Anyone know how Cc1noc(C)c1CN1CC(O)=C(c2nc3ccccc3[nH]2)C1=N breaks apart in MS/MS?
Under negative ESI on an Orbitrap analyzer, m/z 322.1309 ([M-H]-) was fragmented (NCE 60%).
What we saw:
213.077 : 1000 (C11H9N4O-)
186.066 : 352 (C10H8N3O-)
82.017 : 249
168.056 : 215 (C10H6N3-)
131.061 : 165 (C8H7N2-)
143.061 : 116 (C9H7N2-)
159.055 : 93 (C9H7N2O-)
171.055 : 59 (C10H7N2O-)
195.067 : 57 (C11H7N4-)
41.998 : 46
156.056 : 43 (C9H6N3-)
155.048 : 33 (C9H5N3-)
170.071 : 29 (C10H8N3-)
141.045 : 25 (C9H5N2-)
